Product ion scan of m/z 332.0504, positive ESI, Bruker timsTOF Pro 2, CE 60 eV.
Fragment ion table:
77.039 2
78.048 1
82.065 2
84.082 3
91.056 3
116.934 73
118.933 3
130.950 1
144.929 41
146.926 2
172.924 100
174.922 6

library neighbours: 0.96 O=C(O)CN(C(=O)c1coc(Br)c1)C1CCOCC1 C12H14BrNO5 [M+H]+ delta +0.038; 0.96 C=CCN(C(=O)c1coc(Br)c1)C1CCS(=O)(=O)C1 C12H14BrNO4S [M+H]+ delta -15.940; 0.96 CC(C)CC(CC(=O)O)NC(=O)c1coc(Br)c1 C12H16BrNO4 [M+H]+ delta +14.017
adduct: [M+H]+
neutral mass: 331.0419
formula: C13H18BrNO4
smiles: COCC1CN(C(=O)c2coc(Br)c2)CC(C)(C)O1
